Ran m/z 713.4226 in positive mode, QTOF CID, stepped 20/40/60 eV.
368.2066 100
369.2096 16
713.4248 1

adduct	[2M+Na]+
neutral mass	345.2165
formula	C18H27N5O2
fragments	368.2066 C18H27N5NaO2+
